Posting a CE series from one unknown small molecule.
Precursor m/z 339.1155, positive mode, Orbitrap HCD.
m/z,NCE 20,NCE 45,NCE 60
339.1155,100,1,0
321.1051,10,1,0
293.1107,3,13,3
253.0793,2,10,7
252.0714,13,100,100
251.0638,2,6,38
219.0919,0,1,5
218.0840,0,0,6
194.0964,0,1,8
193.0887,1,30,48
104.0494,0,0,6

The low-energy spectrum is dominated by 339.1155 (C19H19N2O2S+), the high-energy spectrum by 252.0714 (C15H12N2S+).
Fragmented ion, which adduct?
[M+H]+
Exercise: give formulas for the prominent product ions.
293.1107 C18H17N2S+, 253.0793 C15H13N2S+, 252.0714 C15H12N2S+, 251.0638 C15H11N2S+
From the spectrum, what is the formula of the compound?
C19H18N2O2S
Give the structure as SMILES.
CCC(Sc1nc(-c2ccccc2)c(-c2ccccc2)[nH]1)C(=O)O
Which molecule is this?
2-[(4,5-diphenyl-1H-imidazol-2-yl)sulfanyl]butanoic acid
